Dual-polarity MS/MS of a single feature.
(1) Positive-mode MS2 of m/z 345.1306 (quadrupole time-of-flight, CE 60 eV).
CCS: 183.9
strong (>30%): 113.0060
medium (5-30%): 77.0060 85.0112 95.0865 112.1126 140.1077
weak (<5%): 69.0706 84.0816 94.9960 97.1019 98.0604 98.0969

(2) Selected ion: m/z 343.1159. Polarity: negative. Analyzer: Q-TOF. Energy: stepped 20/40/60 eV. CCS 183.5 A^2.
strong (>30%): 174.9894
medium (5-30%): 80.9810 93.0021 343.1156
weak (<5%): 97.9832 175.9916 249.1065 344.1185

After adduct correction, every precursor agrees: 344.1233 from 345.1306 as [M+H]+; 344.1232 from 343.1159 as [M-H]-.
{"formula": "C15H24N2O3S2", "fragments": "from the [M+H]+ precursor, 140.1077 C8H14NO+, 112.1126 C7H14N+, 95.0865 C7H11+, 85.0112 C4H5S+, 77.0060 C2H5OS+", "smiles": "CCS(=O)(=O)c1ccc(CNC(=O)N2CCCCCC2C)s1"}
